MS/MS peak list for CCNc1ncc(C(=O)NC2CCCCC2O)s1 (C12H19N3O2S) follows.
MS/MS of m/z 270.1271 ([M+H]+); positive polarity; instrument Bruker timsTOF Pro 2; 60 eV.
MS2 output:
MAJOR [above 30% of base peak]:
101.0171
MODERATE [5-30%]:
74.0064; 100.0092; 129.0483; 99.0017
MINOR [below 5%]:
126.9963; 81.0703; 79.0547; 127.0330; 72.9987; 144.0231
Ion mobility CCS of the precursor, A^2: 169.9
